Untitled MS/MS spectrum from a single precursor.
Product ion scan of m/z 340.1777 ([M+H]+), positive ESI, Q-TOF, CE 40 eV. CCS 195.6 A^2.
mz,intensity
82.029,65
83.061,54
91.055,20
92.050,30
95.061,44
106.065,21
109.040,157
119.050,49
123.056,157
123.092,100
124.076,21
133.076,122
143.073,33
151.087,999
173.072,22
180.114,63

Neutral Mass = 339.1695
Precursor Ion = C18H22N5O2+
Fragments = 151.087 C8H11N2O+; 123.056 C6H7N2O+; 109.040 C5H5N2O+
Formula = C18H21N5O2
Rdbe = 11
Groups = amide, benzene ring, pyrazole
Smiles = c1ccc(-c2nc(CNC(=O)c3cn(C)nc3C(C)C)no2)c(C)c1
